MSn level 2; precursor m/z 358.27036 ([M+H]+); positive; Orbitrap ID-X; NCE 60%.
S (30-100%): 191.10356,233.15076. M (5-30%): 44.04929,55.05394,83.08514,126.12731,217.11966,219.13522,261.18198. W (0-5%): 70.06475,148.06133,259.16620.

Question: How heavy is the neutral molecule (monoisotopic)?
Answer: 357.2641
Question: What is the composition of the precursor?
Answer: C19H32N7+
Question: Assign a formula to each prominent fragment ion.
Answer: 233.15076 C11H17N6+; 191.10356 C8H11N6+; 44.04929 C2H6N+
Question: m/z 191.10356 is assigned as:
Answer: C8H11N6+
Question: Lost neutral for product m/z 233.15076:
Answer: C8H15N
Question: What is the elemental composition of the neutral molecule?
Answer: C19H31N7
Question: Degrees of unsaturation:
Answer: 8
Question: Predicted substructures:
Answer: tertiary amine; piperazine; pyrazole; pyrimidine
Question: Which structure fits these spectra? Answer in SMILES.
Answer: CC(C)Nc1nc(N2CCN(C3CCCCC3)CC2)nc2c1cnn2C
Question: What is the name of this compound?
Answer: 6-(4-CYCLOHEXYLPIPERAZIN-1-YL)-1-METHYL-N-(PROPAN-2-YL)-1H-PYRAZOLO[3,4-D]PYRIMIDIN-4-AMINE
